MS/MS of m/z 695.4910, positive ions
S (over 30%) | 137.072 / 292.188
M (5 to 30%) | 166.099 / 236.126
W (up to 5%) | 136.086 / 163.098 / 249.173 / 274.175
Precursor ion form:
[2M+H]+
What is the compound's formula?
C17H29N7O
Report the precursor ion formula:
C34H59N14O2+
Product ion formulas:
292.188 C13H22N7O+, 236.126 C9H14N7O+, 166.099 C8H12N3O+, 137.072 C7H9N2O+
Unsaturation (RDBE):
7
Output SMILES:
CCCCn1nnnc1CNC(=O)c1cc(C(C)C)n(C(C)(C)C)n1
MS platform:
Bruker timsTOF Pro 2
Collision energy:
60 eV
Collision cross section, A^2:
266.9
